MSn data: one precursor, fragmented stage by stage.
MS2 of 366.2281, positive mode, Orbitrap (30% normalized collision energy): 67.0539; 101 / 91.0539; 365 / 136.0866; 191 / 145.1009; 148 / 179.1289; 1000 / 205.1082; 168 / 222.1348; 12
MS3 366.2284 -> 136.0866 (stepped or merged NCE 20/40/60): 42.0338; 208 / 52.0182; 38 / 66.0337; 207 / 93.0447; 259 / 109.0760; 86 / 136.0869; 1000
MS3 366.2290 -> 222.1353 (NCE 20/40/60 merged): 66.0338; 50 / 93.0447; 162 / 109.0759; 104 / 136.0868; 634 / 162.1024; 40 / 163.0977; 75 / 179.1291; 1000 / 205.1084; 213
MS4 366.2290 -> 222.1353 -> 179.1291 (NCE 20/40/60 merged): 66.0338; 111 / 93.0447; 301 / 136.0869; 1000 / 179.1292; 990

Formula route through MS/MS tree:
C21H28N5O+ -(C14H18N2O)-> C7H10N3+
C21H28N5O+ -(C11H12)-> C10H16N5O+ -(CHNO)-> C9H15N4+
adduct: [M+H]+
formula: C21H27N5O
smiles: C=CCCC(NC(=O)N1CCN(c2nccnc2C)CC1)c1ccccc1
